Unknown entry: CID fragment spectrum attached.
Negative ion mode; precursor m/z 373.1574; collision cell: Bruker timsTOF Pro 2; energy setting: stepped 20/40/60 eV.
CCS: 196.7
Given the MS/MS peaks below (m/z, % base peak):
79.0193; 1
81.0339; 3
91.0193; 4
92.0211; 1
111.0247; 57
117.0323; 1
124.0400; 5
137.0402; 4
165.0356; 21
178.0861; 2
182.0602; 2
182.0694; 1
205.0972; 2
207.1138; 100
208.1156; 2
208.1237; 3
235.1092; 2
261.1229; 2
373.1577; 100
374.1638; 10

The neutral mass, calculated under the [M-H]- assumption, is 373.1574 + 1.0073 = 374.1647 Da.
Elemental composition C20H23FN2O4 (+1.3 ppm, RDBE 10), picked from 92 formulas within 10 ppm.
Assign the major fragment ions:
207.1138 C11H15N2O2-, loss of C9H7FO2
165.0356 C9H6FO2-, loss of C11H16N2O2
124.0400 C6H6NO2-, loss of C14H16FNO2
111.0247 C6H4FO-, loss of C14H18N2O3
91.0193 C6H3O-, loss of C14H19FN2O3
81.0339 C5H5O-, loss of C15H17FN2O3
We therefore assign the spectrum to Cc1occc1C(=O)NC1CCN(C(=O)C(C)Oc2cccc(F)c2)CC1, a compound of formula C20H23FN2O4.
